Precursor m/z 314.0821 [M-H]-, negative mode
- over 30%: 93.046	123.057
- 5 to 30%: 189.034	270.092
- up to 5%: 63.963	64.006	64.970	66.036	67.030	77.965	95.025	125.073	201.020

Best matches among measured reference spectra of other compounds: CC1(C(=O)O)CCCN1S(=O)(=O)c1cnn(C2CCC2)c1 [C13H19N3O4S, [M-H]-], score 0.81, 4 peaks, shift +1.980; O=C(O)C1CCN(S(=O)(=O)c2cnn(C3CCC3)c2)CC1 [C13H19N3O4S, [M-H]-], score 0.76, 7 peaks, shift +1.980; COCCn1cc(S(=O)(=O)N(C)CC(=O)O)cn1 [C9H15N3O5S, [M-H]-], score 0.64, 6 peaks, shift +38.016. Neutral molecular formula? C12H17N3O5S. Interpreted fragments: 270.092 C11H16N3O3S-; 189.034 C6H9N2O3S-; 123.057 C6H7N2O-; 95.025 C4H3N2O-; 93.046 C5H5N2-. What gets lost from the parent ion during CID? CO2 (carbon dioxide) to 270.092. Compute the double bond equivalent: 6. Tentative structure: O=C(O)C1CCCN(S(=O)(=O)c2cnn3c2OCCC3)C1. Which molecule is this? 1-{5H,6H,7H-pyrazolo[3,2-b][1,3]oxazine-3-sulfonyl}piperidine-3-carboxylic acid. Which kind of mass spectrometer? Bruker timsTOF Pro 2. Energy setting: 40 eV. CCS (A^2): 162.5.
